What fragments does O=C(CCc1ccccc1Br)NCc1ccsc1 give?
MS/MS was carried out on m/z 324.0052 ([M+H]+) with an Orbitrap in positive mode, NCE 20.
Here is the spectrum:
msms = {97.010: 100.0, 182.980: 25.9, 210.975: 92.2, 240.002: 21.1, 324.005: 24.3}
